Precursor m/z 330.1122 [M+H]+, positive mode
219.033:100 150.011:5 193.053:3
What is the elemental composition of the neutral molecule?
C16H16ClN5O
Peak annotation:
219.033 C11H8ClN2O+, 193.053 C10H10ClN2+
Which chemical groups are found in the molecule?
amide; benzene ring; pyrazole; aryl chloride
Candidate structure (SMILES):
CCn1cc(NC(=O)c2cn(-c3ccc(Cl)cc3)nc2C)cn1
Instrument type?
Bruker timsTOF Pro 2
Energy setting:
40 eV
Collision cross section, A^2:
189.8
